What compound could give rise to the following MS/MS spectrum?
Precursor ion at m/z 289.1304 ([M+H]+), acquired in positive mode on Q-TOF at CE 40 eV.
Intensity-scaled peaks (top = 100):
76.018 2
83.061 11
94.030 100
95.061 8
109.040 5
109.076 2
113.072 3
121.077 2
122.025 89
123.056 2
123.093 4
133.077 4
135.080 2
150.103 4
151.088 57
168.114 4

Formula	C14H16N4O3
Rdbe	9
Smiles	Cn1nccc1C1OCCC1NC(=O)c1cncc(O)c1
